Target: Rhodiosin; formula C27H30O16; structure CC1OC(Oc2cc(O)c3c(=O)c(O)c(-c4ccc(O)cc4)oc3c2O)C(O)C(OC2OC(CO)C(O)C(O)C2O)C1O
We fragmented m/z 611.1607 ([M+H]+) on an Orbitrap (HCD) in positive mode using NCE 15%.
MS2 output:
85.0279 | 3; 145.0491 | 5; 303.0498 | 100; 449.1075 | 11; 611.1600 | 3
